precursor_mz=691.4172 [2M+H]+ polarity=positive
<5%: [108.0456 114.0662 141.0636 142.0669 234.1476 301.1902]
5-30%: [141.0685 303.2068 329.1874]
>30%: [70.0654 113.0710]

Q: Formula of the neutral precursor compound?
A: C19H27N3O3
Q: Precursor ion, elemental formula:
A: C38H55N6O6+
Q: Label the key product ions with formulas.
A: 329.1874 C19H25N2O3+, 303.2068 C18H27N2O2+, 301.1902 C18H25N2O2+, 142.0669 C10H8N+, 141.0685 C11H9+, 114.0662 C4H8N3O+, 113.0710 C5H9N2O+, 70.0654 C4H8N+
Q: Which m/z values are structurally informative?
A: 70.0654 = pyrrolinium (proline/pyrrolidine immonium)
Q: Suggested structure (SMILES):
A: NC(=O)N1CCCC1C(=O)Nc1ccc(OCC2CCCCC2)cc1
Q: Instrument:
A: Bruker timsTOF Pro 2
Q: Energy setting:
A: 60 eV
Q: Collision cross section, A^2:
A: 271.8
